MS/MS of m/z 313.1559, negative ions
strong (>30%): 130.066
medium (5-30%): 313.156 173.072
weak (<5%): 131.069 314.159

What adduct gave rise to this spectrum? [M-H]-. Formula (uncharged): C18H22N2O3. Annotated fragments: 173.072 C10H9N2O-, 130.066 C9H8N-. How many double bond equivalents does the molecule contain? 9. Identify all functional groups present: amide, alcohol, nitrile, benzene ring. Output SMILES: N#CCc1ccccc1CC(=O)NC1CC(O)C12CCOCC2. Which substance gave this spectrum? 2-[2-(cyanomethyl)phenyl]-N-[(1R,3R)-3-hydroxy-7-oxaspiro[3.5]nonan-1-yl]acetamide. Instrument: Bruker timsTOF Pro 2. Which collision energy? 20 eV. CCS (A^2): 172.3.
